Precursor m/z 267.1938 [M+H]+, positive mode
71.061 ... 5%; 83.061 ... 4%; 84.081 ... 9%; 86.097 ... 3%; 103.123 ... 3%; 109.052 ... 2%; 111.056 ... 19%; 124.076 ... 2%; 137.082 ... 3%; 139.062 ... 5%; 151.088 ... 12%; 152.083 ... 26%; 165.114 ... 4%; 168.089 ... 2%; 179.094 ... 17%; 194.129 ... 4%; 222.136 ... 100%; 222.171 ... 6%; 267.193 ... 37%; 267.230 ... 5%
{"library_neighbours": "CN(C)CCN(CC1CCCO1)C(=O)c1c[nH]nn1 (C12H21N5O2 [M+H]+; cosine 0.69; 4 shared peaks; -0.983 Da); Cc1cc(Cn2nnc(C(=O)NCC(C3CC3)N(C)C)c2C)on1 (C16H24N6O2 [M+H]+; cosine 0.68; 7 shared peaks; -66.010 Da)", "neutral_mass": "266.1855", "candidate_formulas": "C10H27N4O2P (-2.4 ppm), C12H22N6O (+3.8 ppm), C16H26O3 (-6.3 ppm); 10 CHNOPSFCl formulas within 10 ppm", "formula": "C12H22N6O", "fragments": "222.136 C10H16N5O+; 179.094 C8H11N4O+; 111.056 C5H7N2O+", "smiles": "CN(C)C(CNC(=O)c1cn(CCN)nn1)C1CC1", "instrument": "Bruker timsTOF Pro 2", "collision_energy": "20/40/60 eV combined", "ccs": "167.2"}
